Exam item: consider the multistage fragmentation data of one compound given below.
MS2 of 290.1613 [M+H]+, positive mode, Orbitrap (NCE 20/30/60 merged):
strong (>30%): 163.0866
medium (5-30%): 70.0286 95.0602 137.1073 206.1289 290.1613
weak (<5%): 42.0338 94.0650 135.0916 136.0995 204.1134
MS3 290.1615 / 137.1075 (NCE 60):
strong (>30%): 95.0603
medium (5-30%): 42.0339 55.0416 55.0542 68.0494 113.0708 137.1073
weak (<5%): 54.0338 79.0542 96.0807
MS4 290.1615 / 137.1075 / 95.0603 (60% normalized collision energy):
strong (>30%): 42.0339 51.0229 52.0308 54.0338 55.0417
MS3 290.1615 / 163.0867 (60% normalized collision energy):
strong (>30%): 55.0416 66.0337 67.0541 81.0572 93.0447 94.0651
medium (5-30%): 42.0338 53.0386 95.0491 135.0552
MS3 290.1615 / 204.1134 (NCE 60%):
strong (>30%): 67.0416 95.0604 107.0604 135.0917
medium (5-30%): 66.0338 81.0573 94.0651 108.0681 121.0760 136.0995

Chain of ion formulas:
C14H20N5O2+, minus C6H7N3O2 gives C8H13N2+, minus C3H6 gives C5H7N2+
C14H20N5O2+, minus C5H9N3O gives C9H11N2O+
C14H20N5O2+, minus C3H6N2O gives C11H14N3O+
Q: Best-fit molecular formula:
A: C14H19N5O2
Q: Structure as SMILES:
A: Cc1noc(C(C)NC(=O)c2c3c(nn2C)CCCC3)n1
